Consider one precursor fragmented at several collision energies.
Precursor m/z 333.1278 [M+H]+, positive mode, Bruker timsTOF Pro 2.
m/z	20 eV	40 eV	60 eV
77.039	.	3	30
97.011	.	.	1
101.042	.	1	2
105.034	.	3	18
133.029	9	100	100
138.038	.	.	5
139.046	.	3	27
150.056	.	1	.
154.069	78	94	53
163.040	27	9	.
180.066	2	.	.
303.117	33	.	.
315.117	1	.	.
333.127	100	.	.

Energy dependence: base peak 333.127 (C17H21N2O3S+) at low CE -> 133.029 (C8H5O2+) at high CE.
Fragments: 303.117 C16H19N2O2S+, 163.040 C9H7O3+, 154.069 C8H12NS+, 139.046 C7H9NS+, 133.029 C8H5O2+, 105.034 C7H5O+, 77.039 C6H5+
Formula: C17H20N2O3S
Smiles: CCc1nc(CCNC(=O)c2ccc3c(c2)COCO3)sc1C
